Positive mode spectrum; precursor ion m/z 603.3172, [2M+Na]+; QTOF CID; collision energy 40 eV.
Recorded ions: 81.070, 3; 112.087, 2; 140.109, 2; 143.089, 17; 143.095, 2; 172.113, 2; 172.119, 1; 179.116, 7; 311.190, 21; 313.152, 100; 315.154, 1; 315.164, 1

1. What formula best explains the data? C16H22N2O3
2. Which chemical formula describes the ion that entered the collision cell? C32H44N4NaO6+
3. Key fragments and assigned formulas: 313.152 C16H22N2NaO3+; 179.116 C8H16N2NaO+; 81.070 C6H9+
4. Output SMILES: CC(CCN1CCCC1=O)NC(=O)Cc1ccccc1O
5. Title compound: 2-(2-hydroxyphenyl)-N-[4-(2-oxopyrrolidin-1-yl)butan-2-yl]acetamide
